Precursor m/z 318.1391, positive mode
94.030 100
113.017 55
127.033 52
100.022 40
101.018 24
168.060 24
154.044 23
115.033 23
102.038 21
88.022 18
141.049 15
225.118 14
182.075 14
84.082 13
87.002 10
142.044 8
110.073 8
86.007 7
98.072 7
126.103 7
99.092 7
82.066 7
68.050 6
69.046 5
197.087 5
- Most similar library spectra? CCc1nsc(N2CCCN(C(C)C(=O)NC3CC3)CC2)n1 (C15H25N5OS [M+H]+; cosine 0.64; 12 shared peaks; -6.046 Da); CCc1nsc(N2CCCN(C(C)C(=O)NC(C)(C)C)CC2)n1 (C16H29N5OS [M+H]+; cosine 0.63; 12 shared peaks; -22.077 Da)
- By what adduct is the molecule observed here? [M+H]+
- Give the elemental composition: C15H19N5OS
- Proposed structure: O=C(c1ccc[nH]1)N1CCCN(c2nc(C3CC3)ns2)CC1
- Which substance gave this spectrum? 1-(3-cyclopropyl-1,2,4-thiadiazol-5-yl)-4-(1H-pyrrole-2-carbonyl)-1,4-diazepane
- MS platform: Bruker timsTOF Pro 2
- Which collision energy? 60 eV
- CCS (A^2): 167.5
